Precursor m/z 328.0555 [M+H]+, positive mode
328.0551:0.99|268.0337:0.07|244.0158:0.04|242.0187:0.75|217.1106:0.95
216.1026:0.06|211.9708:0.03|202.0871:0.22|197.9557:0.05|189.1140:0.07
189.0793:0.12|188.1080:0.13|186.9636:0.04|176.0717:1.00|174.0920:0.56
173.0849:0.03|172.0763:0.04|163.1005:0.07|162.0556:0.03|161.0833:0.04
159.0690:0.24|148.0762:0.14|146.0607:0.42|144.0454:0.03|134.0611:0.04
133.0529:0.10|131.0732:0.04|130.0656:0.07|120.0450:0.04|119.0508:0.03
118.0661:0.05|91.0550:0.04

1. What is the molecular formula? C14H18BrNO3
2. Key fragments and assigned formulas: 242.0187 C10H13BrNO+; 217.1106 C13H15NO2+; 202.0871 C12H12NO2+; 176.0717 C10H10NO2+; 174.0920 C11H12NO+; 159.0690 C10H9NO+; 148.0762 C9H10NO+; 146.0607 C9H8NO+
3. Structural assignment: O=C(C(C)OC)N1CC(C)(C)Oc2cc(Br)ccc21
4. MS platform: Bruker timsTOF Pro 2
5. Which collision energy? 20/40/60 eV combined
6. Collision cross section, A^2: 164.9
